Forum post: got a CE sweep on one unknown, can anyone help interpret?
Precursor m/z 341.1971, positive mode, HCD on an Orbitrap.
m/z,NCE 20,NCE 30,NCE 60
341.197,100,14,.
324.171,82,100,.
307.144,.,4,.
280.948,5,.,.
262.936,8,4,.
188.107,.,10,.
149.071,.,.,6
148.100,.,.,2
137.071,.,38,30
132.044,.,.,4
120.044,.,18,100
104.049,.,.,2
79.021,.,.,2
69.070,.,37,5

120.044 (C7H6NO+) becomes the base peak at high energy, while 341.197 (C19H25N4O2+) holds that role at low energy.
The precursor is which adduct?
[M+H]+
Fragment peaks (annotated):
324.171 C19H22N3O2+; 137.071 C7H9N2O+; 120.044 C7H6NO+; 69.070 C5H9+
Write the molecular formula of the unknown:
C19H24N4O2
Elucidated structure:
N=C(N)c1ccc(OCCCCCOc2ccc(C(=N)N)cc2)cc1
Exam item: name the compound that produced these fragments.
pentamidine
